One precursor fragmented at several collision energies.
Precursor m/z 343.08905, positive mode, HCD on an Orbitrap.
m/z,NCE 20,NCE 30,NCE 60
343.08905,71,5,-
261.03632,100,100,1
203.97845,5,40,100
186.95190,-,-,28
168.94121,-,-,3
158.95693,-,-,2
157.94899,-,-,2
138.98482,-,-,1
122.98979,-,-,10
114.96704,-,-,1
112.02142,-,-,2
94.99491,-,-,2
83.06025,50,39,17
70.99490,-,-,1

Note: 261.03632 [C9H13N2O3S2+] is the top peak at low CE, replaced by 203.97845 [C6H6NO3S2+] once the energy is high.
1. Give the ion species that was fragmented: [M+H]+
2. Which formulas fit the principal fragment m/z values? 261.03632 C9H13N2O3S2+, 203.97845 C6H6NO3S2+, 186.95190 C6H3O3S2+, 83.06025 C4H7N2+
3. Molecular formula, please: C13H18N4O3S2
4. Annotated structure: Cc1cc(S(N)(=O)=O)sc1C(=O)NCCCn1ccnc1C
